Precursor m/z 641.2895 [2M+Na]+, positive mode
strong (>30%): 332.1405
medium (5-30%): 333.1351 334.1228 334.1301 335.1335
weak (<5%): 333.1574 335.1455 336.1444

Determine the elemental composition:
C17H24ClNO2
MS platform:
Bruker timsTOF Pro 2
Collision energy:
60 eV
Collision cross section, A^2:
252.2
